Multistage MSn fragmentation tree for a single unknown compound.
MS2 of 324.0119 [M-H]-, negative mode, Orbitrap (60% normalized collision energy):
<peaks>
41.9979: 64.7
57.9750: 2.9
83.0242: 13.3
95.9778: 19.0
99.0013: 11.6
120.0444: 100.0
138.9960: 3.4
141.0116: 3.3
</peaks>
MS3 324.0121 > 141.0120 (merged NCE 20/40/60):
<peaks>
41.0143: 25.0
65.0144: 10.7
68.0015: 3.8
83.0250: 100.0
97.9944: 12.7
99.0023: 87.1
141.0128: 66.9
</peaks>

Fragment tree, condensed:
C12H10N3O4S2- -(C7H5NO3S)-> C5H5N2OS-
- Formula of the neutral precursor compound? C12H11N3O4S2
- Give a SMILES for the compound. CC(=O)Nc1ncc(S(=O)(=O)NC(=O)c2ccccc2)s1
